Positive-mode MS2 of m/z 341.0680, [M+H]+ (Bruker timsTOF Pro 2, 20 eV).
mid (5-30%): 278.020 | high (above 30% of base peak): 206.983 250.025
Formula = C13H13ClF4N2O2
Fragments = 278.020 C11H8ClF3NO2+
Smiles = CC(NC(=O)c1cc(Cl)cc(C(F)(F)F)c1)C(=O)NCCF
